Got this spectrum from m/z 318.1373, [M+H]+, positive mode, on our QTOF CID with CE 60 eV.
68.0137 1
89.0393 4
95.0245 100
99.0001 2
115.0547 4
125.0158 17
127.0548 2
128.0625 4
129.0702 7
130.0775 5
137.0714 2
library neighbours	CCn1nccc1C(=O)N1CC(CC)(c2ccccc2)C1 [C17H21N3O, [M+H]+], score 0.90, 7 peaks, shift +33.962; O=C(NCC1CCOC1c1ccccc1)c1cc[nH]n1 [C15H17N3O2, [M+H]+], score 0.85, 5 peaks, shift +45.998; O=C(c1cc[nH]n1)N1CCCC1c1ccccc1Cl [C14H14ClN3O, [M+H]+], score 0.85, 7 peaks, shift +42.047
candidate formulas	C17H20ClN3O (+1.7 ppm), C7H21ClFN9S (-4.1 ppm), C13H24N3O2PS (-8.4 ppm); 42 CHNOPSFCl formulas within 10 ppm
formula	C17H20ClN3O
precursor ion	C17H21ClN3O+
fragments	129.0702 C10H9+; 125.0158 C7H6Cl+; 95.0245 C4H3N2O+
name	4-{3-[(2-chlorophenyl)methyl]azetidine-1-carbonyl}-1-(propan-2-yl)-1H-pyrazole
smiles	CC(C)n1cc(C(=O)N2CC(Cc3ccccc3Cl)C2)cn1
